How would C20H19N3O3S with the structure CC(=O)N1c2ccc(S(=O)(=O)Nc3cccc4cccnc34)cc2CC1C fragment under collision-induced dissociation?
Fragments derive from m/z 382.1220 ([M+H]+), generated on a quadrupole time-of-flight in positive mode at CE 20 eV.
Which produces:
MAJOR at m/z 144.0692 [C9H8N2+]; 238.0538 [C11H12NO3S+]; 382.1224 [C20H20N3O3S+].
MODERATE at m/z 174.0923 [C11H12NO+]; 190.0871; 207.0233.
MINOR at m/z 143.0610 [C9H7N2+]; 148.0766 [C9H10NO+]; 364.1122 [C20H18N3O2S+].
Ion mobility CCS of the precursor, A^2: 190.6
